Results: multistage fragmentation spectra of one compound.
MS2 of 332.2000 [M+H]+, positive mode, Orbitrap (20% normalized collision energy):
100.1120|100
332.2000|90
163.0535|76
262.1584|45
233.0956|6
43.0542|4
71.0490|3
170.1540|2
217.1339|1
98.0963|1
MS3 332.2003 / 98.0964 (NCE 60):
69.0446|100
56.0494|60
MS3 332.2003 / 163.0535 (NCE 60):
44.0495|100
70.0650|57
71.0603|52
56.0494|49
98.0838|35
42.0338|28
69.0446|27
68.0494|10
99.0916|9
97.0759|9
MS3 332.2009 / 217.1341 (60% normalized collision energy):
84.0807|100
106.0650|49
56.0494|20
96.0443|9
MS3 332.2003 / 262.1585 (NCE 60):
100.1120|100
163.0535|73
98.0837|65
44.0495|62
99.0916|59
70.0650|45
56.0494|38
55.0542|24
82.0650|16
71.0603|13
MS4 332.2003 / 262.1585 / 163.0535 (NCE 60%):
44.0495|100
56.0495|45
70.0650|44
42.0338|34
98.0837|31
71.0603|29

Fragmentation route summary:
C15H30N3O3S+, minus C9H18N2O3S gives C6H12N+
C15H30N3O3S+, minus C10H19NO gives C5H11N2O2S+
C15H30N3O3S+, minus C4H6O gives C11H24N3O2S+, minus C6H13N gives C5H11N2O2S+
Q: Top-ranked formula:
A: C15H29N3O3S
Q: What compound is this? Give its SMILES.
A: CC(C)C(=O)N1CCCN(S(=O)(=O)N2CCCCC2C)CC1
